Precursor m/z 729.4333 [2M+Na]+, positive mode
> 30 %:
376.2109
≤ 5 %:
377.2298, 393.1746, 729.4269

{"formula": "C20H27N5O", "instrument": "Bruker timsTOF Pro 2", "collision_energy": "20 eV", "ccs": "261.6"}
